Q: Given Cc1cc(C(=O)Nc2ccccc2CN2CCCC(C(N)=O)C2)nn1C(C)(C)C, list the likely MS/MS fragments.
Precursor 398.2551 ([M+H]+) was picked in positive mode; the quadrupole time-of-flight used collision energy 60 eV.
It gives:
strong (>30%): 132.045 95.061 109.041
medium (5-30%): 214.098 106.066
weak (<5%): 104.050
Collision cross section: 205.0
